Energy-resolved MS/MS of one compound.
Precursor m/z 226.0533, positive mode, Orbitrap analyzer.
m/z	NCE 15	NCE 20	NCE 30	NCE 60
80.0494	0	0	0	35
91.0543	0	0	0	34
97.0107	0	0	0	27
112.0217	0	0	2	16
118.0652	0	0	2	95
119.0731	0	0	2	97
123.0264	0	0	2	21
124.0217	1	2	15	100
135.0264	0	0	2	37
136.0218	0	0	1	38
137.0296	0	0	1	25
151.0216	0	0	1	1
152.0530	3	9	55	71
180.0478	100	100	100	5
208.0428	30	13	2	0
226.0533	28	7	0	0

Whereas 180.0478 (C9H10NOS+) is the most intense fragment under gentle conditions, 124.0217 (C6H6NS+) prevails under harsh ones.
Question: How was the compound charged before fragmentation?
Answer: [M+H]+
Question: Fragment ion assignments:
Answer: 208.0428 C10H10NO2S+; 180.0478 C9H10NOS+; 152.0530 C8H10NS+; 137.0296 C7H7NS+; 136.0218 C7H6NS+; 135.0264 C8H7S+; 124.0217 C6H6NS+; 123.0264 C7H7S+
Question: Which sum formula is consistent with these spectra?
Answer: C10H11NO3S
Question: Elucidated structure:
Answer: O=C(O)CN1C(=O)CCCc2sccc21
